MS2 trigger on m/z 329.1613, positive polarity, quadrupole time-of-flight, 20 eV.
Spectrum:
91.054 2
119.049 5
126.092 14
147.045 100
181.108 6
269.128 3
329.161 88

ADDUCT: [M+H]+
NEUTRAL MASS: 328.1535
PRECURSOR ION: C17H21N4O3+
FRAGMENTS: 181.108 C8H13N4O+, 147.045 C9H7O2+, 119.049 C8H7O+
DIAGNOSTIC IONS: 91.054 = benzyl/tropylium
FORMULA: C17H20N4O3
SMILES: COC1CN(C(=O)c2ccc3c(c2)COC3)CC1c1cn(C)nn1
NAME: 4-[(3S,4S)-1-(1,3-dihydro-2-benzofuran-5-carbonyl)-4-methoxypyrrolidin-3-yl]-1-methyl-1H-1,2,3-triazole
